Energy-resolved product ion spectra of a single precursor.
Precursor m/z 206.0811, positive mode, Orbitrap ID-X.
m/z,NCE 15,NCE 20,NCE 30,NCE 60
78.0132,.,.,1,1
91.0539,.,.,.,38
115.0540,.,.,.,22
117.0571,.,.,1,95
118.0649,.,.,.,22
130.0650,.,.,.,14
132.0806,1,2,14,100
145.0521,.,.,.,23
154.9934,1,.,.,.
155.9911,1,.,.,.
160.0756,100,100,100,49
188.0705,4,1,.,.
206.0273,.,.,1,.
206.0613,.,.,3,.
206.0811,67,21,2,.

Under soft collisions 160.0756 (C10H10NO+) leads; under hard collisions 132.0806 (C9H10N+) leads.
ADDUCT	[M+H]+
FRAGMENTS	160.0756 C10H10NO+, 145.0521 C9H7NO+, 132.0806 C9H10N+, 130.0650 C9H8N+, 118.0649 C8H8N+, 117.0571 C8H7N+, 115.0540 C9H7+, 91.0539 C7H7+
FORMULA	C11H11NO3
SMILES	CN1C(=O)CC(C(=O)O)c2ccccc21
